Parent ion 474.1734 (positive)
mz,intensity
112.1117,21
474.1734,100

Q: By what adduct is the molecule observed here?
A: [M+H]+
Q: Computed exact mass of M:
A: 473.1661
Q: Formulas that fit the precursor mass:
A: C28H27NO4S (+0.1 ppm), C29H20FN5O (+2.0 ppm), C19H32N5O3PS2 (-4.9 ppm); 130 CHNOPSFCl formulas within 5 ppm
Q: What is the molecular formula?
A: C28H27NO4S
Q: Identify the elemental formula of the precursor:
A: C28H28NO4S+
Q: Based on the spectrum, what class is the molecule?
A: Organooxygen compounds / Carbonyl compounds
Q: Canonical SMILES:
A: O=C(c1ccc(OCCN2CCCCC2)cc1)c1c(-c2ccc(O)cc2)sc2cc(O)ccc12
Q: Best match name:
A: raloxifene
Q: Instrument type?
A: Orbitrap ID-X
Q: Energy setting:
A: 20% (normalized)
